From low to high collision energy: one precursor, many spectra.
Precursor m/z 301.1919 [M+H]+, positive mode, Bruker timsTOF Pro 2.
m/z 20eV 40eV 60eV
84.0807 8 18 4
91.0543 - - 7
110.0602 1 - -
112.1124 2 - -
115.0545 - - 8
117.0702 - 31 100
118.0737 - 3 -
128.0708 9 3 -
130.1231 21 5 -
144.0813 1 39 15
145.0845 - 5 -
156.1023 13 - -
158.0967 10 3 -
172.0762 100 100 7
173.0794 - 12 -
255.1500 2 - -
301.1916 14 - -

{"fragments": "172.0762 C11H10NO+; 156.1023 C8H14NO2+; 144.0813 C10H10N+; 130.1231 C7H16NO+; 84.0807 C5H10N+", "formula": "C18H24N2O2", "smiles": "CCOC1CCN(C(=O)c2cc3c(C)cc(C)cc3[nH]2)CC1", "name": "2-(4-ethoxypiperidine-1-carbonyl)-4,6-dimethyl-1H-indole"}
